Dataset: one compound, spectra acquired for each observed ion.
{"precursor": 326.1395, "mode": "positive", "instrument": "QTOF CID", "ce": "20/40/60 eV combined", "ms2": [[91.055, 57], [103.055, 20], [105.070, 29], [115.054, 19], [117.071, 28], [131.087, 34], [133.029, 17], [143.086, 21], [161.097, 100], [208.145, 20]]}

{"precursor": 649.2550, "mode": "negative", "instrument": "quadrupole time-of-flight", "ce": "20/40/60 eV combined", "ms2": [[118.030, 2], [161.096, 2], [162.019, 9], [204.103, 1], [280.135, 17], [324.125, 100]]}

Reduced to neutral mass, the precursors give 325.1322 from 326.1395 as [M+H]+; 325.1311 from 649.2550 as [2M-H]-.
Question: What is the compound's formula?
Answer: C19H19NO4
Question: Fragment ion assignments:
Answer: from the [2M-H]- precursor, 324.125 C19H18NO4-; 280.135 C18H18NO2-; 162.019 C8H4NO3-
Question: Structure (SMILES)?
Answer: O=C(O)c1cccc(NC(=O)C2(c3ccccc3)CCOCC2)c1
Question: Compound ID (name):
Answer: 3-(4-phenyloxane-4-amido)benzoic acid
